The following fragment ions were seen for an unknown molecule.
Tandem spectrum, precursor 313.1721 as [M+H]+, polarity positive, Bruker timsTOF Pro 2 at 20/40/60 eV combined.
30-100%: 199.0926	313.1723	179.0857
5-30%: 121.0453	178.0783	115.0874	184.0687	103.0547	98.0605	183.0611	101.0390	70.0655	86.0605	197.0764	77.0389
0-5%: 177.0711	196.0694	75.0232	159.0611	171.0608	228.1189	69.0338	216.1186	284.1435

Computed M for [M+H]+: 313.1721 - 1.0073 = 312.1648
Searched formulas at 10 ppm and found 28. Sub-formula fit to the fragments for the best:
C13H29ClN2O2S +3.2 ppm, 72%
C19H21FN2O +3.3 ppm, 99%
C12H29N2O3PS +3.8 ppm, 70%
C12H18F2N8 +8.2 ppm, 85%
With C19H21FN2O, the peak at m/z 115.0874 becomes C5H11N2O+; with C12H18F2N8 it stays unassigned.
The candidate C19H21FN2O wins on explained fragment intensity; error +3.3 ppm, RDBE 10.
Reading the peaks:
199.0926 C14H12F+, loss of C5H10N2O
179.0857 C14H11+, loss of C5H11FN2O
178.0783 C11H11FO+, loss of C8H11N2
121.0453 C8H6F+, loss of C11H16N2O
115.0874 C5H11N2O+, loss of C14H11F
103.0547 C8H7+, loss of C11H15FN2O
101.0390 C8H5+, loss of C11H17FN2O
98.0605 C5H8NO+, loss of C14H14FN
70.0655 C4H8N+, loss of C15H14FNO; pyrrolinium (proline/pyrrolidine immonium)
Here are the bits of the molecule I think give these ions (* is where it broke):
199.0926 *C(Cc1ccccc1)c1ccccc1F
179.0857 *c1ccccc1C(*)Cc1ccccc1
121.0453 *CC(*)c1ccccc1F
115.0874 *NC(=O)C1CCNC1
Structure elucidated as O=C(NC(Cc1ccccc1)c1ccccc1F)C1CCNC1; its formula is C19H21FN2O.
